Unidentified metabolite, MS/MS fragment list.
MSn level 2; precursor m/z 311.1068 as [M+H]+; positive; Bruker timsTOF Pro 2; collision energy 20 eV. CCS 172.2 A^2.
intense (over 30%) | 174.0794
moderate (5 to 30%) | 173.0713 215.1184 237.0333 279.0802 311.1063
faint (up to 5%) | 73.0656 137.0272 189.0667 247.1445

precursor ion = C14H19N2O4S+
fragments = 279.0802 C13H15N2O3S+, 237.0333 C10H9N2O3S+, 174.0794 C10H10N2O+, 173.0713 C10H9N2O+
formula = C14H18N2O4S
groups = methoxy; aniline nitrogen; sulfonamide; benzene ring
smiles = C(C)(CS(=O)(=O)Nc1cccc(-c2ncco2)c1C)OC
name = 2-methoxy-N-[2-methyl-3-(1,3-oxazol-2-yl)phenyl]propane-1-sulfonamide
